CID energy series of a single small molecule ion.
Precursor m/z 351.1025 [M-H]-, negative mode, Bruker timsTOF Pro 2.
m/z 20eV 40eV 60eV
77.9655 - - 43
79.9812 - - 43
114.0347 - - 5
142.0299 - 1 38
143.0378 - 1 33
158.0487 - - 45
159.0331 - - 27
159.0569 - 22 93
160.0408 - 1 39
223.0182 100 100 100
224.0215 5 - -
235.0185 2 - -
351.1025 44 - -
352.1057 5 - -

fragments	223.0182 C9H7N2O3S-, 142.0299 C9H4NO-, 79.9812 H2NO2S-, 77.9655 NO2S-
formula	C16H20N2O5S
smiles	CC(C)CC(CNS(=O)(=O)c1ccc2[nH]c(=O)ccc2c1)C(=O)O
